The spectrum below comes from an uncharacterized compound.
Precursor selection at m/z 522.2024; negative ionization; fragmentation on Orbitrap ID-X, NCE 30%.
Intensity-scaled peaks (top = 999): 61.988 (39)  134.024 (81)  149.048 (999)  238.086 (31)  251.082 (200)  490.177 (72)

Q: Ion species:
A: [M-H]-
Q: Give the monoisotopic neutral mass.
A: 523.2107
Q: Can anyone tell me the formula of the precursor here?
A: C31H28N3O5-
Q: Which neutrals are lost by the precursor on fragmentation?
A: CH4O (methanol) to 490.177
Q: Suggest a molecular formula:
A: C31H29N3O5
Q: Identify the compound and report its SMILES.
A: COc1ccc(C2Nc3cccc(O)c3C(=O)N2Cc2ccccc2)cc1COc1ccc(NC(C)=O)cc1
